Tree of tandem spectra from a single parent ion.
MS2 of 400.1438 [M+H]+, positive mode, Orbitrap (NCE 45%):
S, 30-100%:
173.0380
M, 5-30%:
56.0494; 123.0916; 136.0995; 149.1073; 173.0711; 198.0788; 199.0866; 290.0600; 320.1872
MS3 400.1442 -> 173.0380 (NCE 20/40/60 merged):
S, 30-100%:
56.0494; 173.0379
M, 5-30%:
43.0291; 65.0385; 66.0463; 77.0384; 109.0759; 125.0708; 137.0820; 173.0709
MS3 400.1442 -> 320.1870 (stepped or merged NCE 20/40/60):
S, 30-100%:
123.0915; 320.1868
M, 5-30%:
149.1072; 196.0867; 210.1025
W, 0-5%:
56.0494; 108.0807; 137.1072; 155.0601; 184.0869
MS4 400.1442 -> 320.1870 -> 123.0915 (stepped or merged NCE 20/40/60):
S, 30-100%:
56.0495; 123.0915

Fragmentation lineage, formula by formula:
C19H22N5O3S+ -(C13H13N3O)-> C6H9N2O2S+
- Molecular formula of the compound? C19H21N5O3S
- Report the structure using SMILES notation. Cc1nn(C)c(C)c1S(=O)(=O)N1CC(n2nc(-c3ccccc3)ccc2=O)C1
